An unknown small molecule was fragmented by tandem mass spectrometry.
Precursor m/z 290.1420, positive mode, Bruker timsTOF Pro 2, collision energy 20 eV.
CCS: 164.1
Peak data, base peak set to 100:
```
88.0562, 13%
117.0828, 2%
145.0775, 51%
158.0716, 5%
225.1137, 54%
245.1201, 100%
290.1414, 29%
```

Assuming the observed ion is [M+H]+, M is 290.1420 - 1.0073 = 289.1347 Da.
Accurate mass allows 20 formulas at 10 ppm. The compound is C14H16FN5O (+2.9 ppm, 9 rings plus double bonds).
Explaining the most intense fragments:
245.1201 C13H14FN4+, loss of formamide (or NH3 + CO) (CH3NO)
225.1137 C13H13N4+, loss of CH4FNO
158.0716 C9H8N3+, loss of C5H9FN2O
145.0775 C6H10FN2O+, loss of C8H7N3
88.0562 C4H7FN+, loss of C10H10N4O
Assign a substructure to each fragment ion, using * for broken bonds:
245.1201 *C1CC(F)CN1Cc1ncnn1-c1ccccc1
225.1137 *C1CC(*)N(Cc2ncnn2-c2ccccc2)C1
158.0716 *Cc1ncnn1-c1ccccc1
145.0775 *CN1CC(F)CC1C(N)=O
Compound: NC(=O)C1CC(F)CN1Cc1ncnn1-c1ccccc1; Formula: C14H16FN5O
